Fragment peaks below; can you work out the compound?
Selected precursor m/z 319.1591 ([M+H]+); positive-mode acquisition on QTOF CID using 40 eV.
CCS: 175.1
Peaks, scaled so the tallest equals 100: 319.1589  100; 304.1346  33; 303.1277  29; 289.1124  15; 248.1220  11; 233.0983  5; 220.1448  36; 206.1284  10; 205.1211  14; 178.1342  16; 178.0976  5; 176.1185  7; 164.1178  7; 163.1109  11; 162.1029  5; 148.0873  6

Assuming [M+H]+, what neutral mass results? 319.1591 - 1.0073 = 318.1518 Da.
We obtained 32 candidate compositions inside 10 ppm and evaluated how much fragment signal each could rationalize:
C16H22N4OS +1.2 ppm, 100%
C13H20F2N4O3 +4.6 ppm, 100%
C9H19FN10S +6.1 ppm, 80%
C8H21ClF2N8O +7.3 ppm, 78%
C16H19FN4O2 +8.2 ppm, 79%
Fragment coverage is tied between C16H22N4OS and C13H20F2N4O3; the assignment is C16H22N4OS (+1.2 ppm, RDBE 8).
Working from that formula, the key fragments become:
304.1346 C15H20N4OS+, loss of a methyl radical (CH3)
303.1277 C15H19N4OS+, loss of CH4
289.1124 C14H17N4OS+, loss of C2H6
220.1448 C12H18N3O+, loss of C4H5NS
178.1342 C10H16N3+, loss of C6H7NOS
The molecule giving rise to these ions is C1(c2nc(C)cs2)CN(c2cc(C(C)(C)C)ncn2)CCO1 (C16H22N4OS).
